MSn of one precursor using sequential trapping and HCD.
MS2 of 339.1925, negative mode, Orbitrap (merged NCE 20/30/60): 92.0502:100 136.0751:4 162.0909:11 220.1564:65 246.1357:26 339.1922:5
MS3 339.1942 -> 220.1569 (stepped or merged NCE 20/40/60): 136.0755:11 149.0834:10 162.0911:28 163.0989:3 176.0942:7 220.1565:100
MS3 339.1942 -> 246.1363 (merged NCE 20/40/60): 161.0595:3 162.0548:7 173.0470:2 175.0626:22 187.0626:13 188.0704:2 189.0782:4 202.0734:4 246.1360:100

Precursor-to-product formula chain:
C18H23N6O- -(C7H5NO)-> C11H18N5-
C18H23N6O- -(C6H7N)-> C12H16N5O-
1. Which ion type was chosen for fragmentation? [M-H]-
2. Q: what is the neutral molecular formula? C18H24N6O
3. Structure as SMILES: Cc1nc(N2CCN(C)CC2)nc(C)c1NC(=O)Nc1ccccc1
